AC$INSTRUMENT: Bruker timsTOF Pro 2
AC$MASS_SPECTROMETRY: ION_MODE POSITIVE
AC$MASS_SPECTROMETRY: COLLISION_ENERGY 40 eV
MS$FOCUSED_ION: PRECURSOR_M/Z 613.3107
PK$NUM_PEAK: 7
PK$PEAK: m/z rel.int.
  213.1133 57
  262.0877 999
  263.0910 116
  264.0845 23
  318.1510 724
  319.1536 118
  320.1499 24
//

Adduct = [2M+Na]+
Formula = C16H25NO2S
Fragments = 318.1510 C16H25NNaO2S+, 262.0877 C12H17NNaO2S+
Smiles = CC(C)CC(=O)Nc1cccc(CS(=O)C(C)(C)C)c1
